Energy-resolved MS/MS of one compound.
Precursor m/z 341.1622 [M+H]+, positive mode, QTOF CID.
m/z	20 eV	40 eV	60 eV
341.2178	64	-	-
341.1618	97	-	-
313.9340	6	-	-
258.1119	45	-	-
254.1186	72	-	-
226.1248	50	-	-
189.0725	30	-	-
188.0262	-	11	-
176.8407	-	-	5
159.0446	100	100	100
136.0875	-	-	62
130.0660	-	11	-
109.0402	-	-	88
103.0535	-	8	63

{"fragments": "258.1119 C15H16NO3+; 254.1186 C16H16NO2+; 226.1248 C15H16NO+; 159.0446 C10H7O2+; 136.0875 C7H10N3+; 130.0660 C9H8N+; 109.0402 C5H5N2O+; 103.0535 C8H7+", "formula": "C18H20N4O3", "smiles": "Cc1ccc2oc(C(=O)N3CCC(O)(Cn4ccnn4)CC3)cc2c1", "name": "1-(5-methyl-1-benzofuran-2-carbonyl)-4-[(1H-1,2,3-triazol-1-yl)methyl]piperidin-4-ol"}
